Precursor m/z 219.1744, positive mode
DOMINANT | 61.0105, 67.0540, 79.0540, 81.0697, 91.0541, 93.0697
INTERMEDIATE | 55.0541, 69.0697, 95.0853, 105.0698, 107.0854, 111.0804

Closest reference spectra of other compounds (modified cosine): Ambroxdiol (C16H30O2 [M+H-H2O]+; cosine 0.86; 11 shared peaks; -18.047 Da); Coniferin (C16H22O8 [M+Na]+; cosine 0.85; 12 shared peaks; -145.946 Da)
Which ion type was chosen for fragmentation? [M+H]+
Formula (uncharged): C15H22O
Ion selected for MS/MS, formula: C15H23O+
Peak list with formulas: 93.0697 C7H9+; 91.0541 C7H7+; 81.0697 C6H9+; 79.0540 C6H7+; 67.0540 C5H7+
Predicted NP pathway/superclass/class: Terpenoids / Sesquiterpenoids / Eremophilane sesquiterpenoids
Structure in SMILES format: C=C(C)C1CCC2=CC(=O)CC(C)C2(C)C1
Substance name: Nootkatone
Reported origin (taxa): Cyperus rotundus, Citrus maxima, Alpinia oxyphylla, Juniperus communis and 6 more
Instrument: Orbitrap ID-X
Energy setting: NCE 60%
